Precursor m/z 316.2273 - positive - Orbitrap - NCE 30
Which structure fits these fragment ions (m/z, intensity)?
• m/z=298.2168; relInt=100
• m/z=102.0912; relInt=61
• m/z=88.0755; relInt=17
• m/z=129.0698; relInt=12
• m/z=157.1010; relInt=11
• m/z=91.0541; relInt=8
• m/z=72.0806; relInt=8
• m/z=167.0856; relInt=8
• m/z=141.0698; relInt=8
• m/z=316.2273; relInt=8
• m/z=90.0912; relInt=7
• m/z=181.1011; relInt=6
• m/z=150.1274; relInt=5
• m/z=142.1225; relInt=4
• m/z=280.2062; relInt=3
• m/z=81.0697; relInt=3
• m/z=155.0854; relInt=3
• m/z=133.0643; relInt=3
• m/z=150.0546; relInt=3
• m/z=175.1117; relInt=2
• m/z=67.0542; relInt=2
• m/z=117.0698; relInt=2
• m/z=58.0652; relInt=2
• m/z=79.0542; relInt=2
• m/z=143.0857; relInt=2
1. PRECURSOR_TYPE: [M+H]+
2. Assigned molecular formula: C20H29NO2
3. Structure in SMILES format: CCN(CC#CCC(O)(c1ccccc1)C1CCCC1)CCO
